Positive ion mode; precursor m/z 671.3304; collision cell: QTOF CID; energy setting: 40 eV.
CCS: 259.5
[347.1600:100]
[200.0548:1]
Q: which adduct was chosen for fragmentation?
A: [2M+Na]+
Q: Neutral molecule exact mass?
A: 324.1699
Q: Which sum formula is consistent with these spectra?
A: C17H20N6O
Q: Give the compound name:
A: 2-(1-methyl-1H-pyrrol-2-yl)-1-{7-methyl-[1,2,4]triazolo[1,5-a]pyrimidine-2-carbonyl}piperidine
Q: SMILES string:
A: Cc1ccnc2nc(C(=O)N3CCCCC3c3cccn3C)nn12
